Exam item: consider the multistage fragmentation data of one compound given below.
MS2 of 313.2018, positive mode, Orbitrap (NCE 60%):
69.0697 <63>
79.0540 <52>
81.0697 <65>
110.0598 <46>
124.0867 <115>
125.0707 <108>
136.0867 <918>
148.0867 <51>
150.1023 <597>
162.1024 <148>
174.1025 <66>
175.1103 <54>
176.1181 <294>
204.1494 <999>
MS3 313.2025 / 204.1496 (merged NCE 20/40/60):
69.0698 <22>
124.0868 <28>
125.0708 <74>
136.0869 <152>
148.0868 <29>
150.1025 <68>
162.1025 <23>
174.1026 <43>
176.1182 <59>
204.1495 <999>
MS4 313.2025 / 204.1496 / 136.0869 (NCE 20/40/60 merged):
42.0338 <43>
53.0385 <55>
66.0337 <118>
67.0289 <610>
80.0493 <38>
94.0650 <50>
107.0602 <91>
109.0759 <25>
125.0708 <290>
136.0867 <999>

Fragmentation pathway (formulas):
C18H25N4O+, minus C6H7NO gives C12H18N3+, minus C5H8 gives C7H10N3+
{"adduct": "[M+H]+", "formula": "C18H24N4O", "smiles": "Cc1cc(C)nc(N2CCC(COc3ncccc3C)CC2)n1"}
